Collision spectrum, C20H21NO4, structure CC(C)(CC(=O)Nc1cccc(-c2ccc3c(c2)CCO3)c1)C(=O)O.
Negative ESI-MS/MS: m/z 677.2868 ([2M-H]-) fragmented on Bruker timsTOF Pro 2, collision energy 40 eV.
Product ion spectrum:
338.1407	999	C20H20NO4-
320.1302	78	C20H18NO3-
294.1513	37	C19H20NO2-
210.0924	64	C14H12NO-
127.0401	108	C6H7O3-
